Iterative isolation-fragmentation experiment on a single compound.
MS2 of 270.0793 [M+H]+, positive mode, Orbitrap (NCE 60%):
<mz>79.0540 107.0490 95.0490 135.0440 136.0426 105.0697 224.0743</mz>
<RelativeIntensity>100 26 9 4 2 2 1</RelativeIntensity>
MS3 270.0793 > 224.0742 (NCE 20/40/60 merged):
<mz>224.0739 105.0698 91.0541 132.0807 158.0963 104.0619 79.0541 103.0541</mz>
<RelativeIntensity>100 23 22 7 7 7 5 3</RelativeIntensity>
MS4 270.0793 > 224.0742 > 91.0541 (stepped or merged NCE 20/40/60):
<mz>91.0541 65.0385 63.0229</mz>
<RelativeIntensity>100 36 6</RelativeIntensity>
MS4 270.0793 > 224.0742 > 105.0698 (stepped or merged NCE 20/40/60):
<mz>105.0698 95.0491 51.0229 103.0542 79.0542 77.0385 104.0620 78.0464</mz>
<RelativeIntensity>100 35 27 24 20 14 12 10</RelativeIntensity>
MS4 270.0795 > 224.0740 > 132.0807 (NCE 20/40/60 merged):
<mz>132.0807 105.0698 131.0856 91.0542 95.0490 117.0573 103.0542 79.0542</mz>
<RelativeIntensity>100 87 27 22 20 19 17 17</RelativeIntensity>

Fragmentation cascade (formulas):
C12H16NO4S+ -(CH2O2)-> C11H14NO2S+ -(C4H7NO2S)-> C7H7+
C12H16NO4S+ -(CH2O2)-> C11H14NO2S+ -(C2H4O2S)-> C9H10N+
FORMULA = C12H15NO4S
SMILES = O=C(O)C(c1ccccc1)N1CCS(=O)(=O)CC1
